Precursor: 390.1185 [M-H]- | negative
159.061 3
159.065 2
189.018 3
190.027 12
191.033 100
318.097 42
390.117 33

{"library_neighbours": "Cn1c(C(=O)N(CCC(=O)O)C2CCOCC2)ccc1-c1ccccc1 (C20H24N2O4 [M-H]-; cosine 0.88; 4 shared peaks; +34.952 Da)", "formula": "C20H22FNO4S", "fragments": "318.097 C17H17FNO2S-; 191.033 C11H8FS-; 189.018 C11H6FS-", "smiles": "Cc1sc(C(=O)N(CCC(=O)O)C2CCOCC2)cc1-c1ccc(F)cc1", "instrument": "Bruker timsTOF Pro 2", "collision_energy": "stepped 20/40/60 eV", "ccs": "205.4"}
